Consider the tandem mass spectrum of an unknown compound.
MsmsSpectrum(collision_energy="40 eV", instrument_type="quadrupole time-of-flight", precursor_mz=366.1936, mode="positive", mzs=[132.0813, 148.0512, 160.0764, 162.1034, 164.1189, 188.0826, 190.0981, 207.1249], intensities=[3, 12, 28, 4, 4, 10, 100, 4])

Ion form [M+H]+; neutral M computed as 366.1936 - 1.0073 = 365.1863.
Formula: C20H23N5O2, +3.1 ppm, RDBE 12 (one of 40 candidates at 10 ppm).
Interpretation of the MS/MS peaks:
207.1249 C10H15N4O+, loss of C10H9NO
190.0981 C10H12N3O+, loss of C10H12N2O
188.0826 C10H10N3O+, loss of C10H14N2O
164.1189 C9H14N3+, loss of C11H10N2O2
162.1034 C9H12N3+, loss of C11H12N2O2
160.0764 C10H10NO+, loss of C10H14N4O
148.0512 C7H6N3O+, loss of C13H18N2O
Substructures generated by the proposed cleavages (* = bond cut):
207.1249 *NC(=O)Nc1ccc(N2CCCC2)nc1
190.0981 *C(=O)Nc1ccc(N2CCCC2)nc1
188.0826 *C(=O)Nc1ccc(N2CCCC2)nc1
164.1189 *Nc1ccc(N2CCCC2)nc1
Identified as 3-(5-oxo-1-phenylpyrrolidin-3-yl)-1-[6-(pyrrolidin-1-yl)pyridin-3-yl]urea (C20H23N5O2); SMILES: O=C(Nc1ccc(N2CCCC2)nc1)NC1CC(=O)N(c2ccccc2)C1
